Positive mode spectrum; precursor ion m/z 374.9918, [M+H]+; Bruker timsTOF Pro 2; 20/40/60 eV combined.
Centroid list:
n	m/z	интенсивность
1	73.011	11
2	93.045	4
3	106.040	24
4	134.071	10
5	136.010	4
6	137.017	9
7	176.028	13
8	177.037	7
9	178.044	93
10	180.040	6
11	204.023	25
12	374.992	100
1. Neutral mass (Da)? 373.9837
2. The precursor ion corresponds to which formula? C15H12BrN4OS+
3. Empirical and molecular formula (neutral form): C15H11BrN4OS
4. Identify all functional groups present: amide; benzene ring; thiazole; pyrimidine; aryl bromide
5. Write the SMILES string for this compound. Cc1nc(-c2ncccn2)sc1C(=O)Nc1ccc(Br)cc1
6. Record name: N-(4-bromophenyl)-4-methyl-2-(pyrimidin-2-yl)-1,3-thiazole-5-carboxamide
